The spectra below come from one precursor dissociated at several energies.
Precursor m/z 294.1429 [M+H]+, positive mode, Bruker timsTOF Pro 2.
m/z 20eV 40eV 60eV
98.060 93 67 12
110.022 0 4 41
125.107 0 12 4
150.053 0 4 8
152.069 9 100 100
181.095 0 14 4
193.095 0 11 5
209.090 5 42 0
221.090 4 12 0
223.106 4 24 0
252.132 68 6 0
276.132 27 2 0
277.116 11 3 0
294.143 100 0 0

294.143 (C12H19F3N3O2+) rules the low-energy spectrum, and 152.069 (C6H9F3N+) rules the high-energy one.
- Which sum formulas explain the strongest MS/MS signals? 277.116 C12H16F3N2O2+, 276.132 C12H17F3N3O+, 252.132 C10H17F3N3O+, 223.106 C9H14F3N2O+, 221.090 C9H12F3N2O+, 209.090 C8H12F3N2O+, 193.095 C8H12F3N2+, 181.095 C7H12F3N2+
- Determine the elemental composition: C12H18F3N3O2
- Molecular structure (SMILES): O=C1CCN(C2CCCN(CC(F)(F)F)C2=O)CCN1
